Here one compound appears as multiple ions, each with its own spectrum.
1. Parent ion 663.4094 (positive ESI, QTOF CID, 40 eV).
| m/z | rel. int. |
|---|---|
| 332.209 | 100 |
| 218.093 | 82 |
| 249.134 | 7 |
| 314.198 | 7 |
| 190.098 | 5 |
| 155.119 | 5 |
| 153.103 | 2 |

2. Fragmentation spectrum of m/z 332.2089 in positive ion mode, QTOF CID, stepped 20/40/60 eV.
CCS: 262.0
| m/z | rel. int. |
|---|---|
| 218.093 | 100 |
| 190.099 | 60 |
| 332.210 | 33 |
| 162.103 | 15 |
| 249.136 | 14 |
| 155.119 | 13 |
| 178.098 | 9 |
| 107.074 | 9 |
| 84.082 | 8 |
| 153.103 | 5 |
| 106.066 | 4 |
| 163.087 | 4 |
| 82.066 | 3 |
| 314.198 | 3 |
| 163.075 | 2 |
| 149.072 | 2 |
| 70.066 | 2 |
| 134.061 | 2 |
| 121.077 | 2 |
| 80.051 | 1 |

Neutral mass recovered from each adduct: 331.2011 from 663.4094 as [2M+H]+, 331.2016 from 332.2089 as [M+H]+.
formula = C17H25N5O2
fragments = from the [M+H]+ precursor, 249.136 C12H17N4O2+, 218.093 C11H12N3O2+, 190.099 C10H12N3O+, 162.103 C9H12N3+, 155.119 C8H15N2O+
smiles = Cc1cc(C)c2c(OCC(=O)N(C)C3CCNCC3)nn(C)c2n1
